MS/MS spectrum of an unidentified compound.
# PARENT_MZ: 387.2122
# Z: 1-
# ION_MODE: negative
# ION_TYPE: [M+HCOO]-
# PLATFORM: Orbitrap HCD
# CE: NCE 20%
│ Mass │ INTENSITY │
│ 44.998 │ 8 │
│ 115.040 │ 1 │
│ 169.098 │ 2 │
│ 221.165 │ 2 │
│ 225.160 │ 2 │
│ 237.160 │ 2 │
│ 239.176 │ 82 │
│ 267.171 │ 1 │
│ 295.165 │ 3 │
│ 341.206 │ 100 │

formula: C17H30N2O5
name: Aloxistatin
smiles: CCOC(=O)C1OC1C(=O)NC(CC(C)C)C(=O)NCCC(C)C
